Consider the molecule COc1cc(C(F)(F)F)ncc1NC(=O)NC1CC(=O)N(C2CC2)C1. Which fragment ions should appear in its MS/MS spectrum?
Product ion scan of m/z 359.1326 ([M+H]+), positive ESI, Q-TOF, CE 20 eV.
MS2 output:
359.133 999 C15H18F3N4O3+
124.076 847 C7H10NO+
236.065 547 C8H9F3N3O2+
219.038 171 C8H6F3N2O2+
193.059 132 C7H8F3N2O+
96.081 102 C6H10N+
167.082 45 C8H11N2O2+
141.103 40 C7H13N2O+
260.065 22 C10H9F3N3O2+
